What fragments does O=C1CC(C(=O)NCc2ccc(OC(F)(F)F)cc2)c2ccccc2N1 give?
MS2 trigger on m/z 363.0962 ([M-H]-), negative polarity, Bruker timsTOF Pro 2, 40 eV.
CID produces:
84.991 4% / 116.051 9% / 118.066 4% / 128.051 28% / 131.038 2% / 144.046 40% / 146.061 100%
CCS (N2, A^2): 182.5
